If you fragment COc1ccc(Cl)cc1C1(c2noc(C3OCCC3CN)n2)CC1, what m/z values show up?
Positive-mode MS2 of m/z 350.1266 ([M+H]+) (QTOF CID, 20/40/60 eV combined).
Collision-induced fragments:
above 30% of base peak at m/z 125.016, 146.072, 181.042, 235.064, 350.127.
5-30% at m/z 131.050, 188.095, 223.064.
CCS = 179.2
